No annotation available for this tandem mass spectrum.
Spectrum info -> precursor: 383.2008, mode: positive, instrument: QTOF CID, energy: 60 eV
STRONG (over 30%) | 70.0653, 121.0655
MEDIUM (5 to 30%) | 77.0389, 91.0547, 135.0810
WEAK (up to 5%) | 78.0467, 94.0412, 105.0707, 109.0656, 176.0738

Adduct [M+H]+ -> M = 383.2008 - 1.0073 = 382.1935 Da
At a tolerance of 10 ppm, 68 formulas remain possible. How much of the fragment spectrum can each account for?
C19H28ClFN4O -0.1 ppm, 100%
C14H25F3N6O3 -1.3 ppm, 100%
C17H24F2N6O2 +1.7 ppm, 100%
C19H30N2O4S +2.3 ppm, 100%
C20H23FN6O +4.7 ppm, 100%
Coverage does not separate C19H30N2O4S from C14H25F3N6O3; the formula is C19H30N2O4S (+2.3 ppm, RDBE 6).
Key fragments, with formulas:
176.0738 C7H14NO2S+, loss of C12H17NO2
135.0810 C9H11O+, loss of C10H20N2O3S
121.0655 C8H9O+, loss of C11H22N2O3S
109.0656 C7H9O+, loss of C12H22N2O3S
91.0547 C7H7+, loss of C12H24N2O4S
77.0389 C6H5+, loss of C13H26N2O4S; phenyl
70.0653 C4H8N+, loss of C15H23NO4S; pyrrolinium (proline/pyrrolidine immonium)
Structural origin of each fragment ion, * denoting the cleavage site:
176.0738 *C1CCCN1S(=O)(=O)CCC
109.0656 *c1ccc(OC)cc1
77.0389 *c1ccc(*)cc1
The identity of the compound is CCCS(=O)(=O)N1CCCC1C(=O)NCC(C)(C)c1ccc(OC)cc1, formula C19H30N2O4S.
